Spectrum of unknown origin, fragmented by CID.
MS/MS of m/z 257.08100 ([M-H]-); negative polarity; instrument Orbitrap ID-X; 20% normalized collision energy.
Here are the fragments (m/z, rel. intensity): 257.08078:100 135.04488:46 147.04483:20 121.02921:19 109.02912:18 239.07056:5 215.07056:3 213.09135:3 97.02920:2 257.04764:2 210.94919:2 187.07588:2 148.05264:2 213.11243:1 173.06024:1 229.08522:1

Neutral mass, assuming [M-H]-: 257.08100 + 1.0073 = 258.0883 Da.
Entry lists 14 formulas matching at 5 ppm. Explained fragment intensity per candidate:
C10H15ClN4O2 -0.3 ppm, 98%
C9H15N4O3P +0.4 ppm, 96%
C15H14O4 -3.6 ppm, 98%
Rather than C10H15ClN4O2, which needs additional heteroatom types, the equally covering C15H14O4 is selected (-3.6 ppm, RDBE 9).
Interpretation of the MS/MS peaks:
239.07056 C15H11O3-, loss of water (H2O)
215.07056 C13H11O3-, loss of C2H2O
147.04483 C9H7O2-, loss of C6H6O2
135.04488 C8H7O2-, loss of C7H6O2
121.02921 C7H5O2-, loss of C8H8O2
109.02912 C6H5O2-, loss of C9H8O2
Substructures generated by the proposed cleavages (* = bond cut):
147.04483 *C1COc2cc(O)ccc2C1
109.02912 *c1ccc(O)cc1O
Predicted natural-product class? Shikimates and Phenylpropanoids; Isoflavonoids; Isoflavanones
Organism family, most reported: Fabaceae
Best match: Demethylvestitol, (R)- (C15H14O4), SMILES Oc1ccc(C2COc3cc(O)ccc3C2)c(O)c1
